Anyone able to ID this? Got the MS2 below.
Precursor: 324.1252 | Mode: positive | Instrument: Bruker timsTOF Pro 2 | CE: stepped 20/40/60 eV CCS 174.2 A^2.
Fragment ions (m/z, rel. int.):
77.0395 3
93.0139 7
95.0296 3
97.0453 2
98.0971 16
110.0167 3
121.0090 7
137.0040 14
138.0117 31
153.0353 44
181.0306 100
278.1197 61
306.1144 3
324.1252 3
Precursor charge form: [M+H]+. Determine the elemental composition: C16H18FNO5. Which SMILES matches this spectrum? COC(=O)c1cc(F)cc(C(=O)N2CCCC(C)C2C(=O)O)c1.
